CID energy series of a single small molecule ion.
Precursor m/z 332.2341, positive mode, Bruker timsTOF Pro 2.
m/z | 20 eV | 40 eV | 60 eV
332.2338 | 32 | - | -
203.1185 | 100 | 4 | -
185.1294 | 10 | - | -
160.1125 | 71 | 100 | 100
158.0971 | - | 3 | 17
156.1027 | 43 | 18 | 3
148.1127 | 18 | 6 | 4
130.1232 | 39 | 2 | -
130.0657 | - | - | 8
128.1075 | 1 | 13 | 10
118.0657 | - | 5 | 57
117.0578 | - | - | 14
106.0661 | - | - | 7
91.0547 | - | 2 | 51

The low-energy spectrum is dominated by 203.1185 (C12H15N2O+), the high-energy spectrum by 160.1125 (C11H14N+).
{"adduct": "[M+H]+", "fragments": "203.1185 C12H15N2O+; 185.1294 C9H17N2O2+; 160.1125 C11H14N+; 158.0971 C11H12N+; 156.1027 C8H14NO2+; 148.1127 C10H14N+; 130.1232 C7H16NO+; 128.1075 C7H14NO+", "formula": "C19H29N3O2", "smiles": "CCN(CC1CCCO1)C(=O)NCc1ccccc1N1CCCC1", "name": "3-ethyl-3-[(oxolan-2-yl)methyl]-1-{[2-(pyrrolidin-1-yl)phenyl]methyl}urea"}
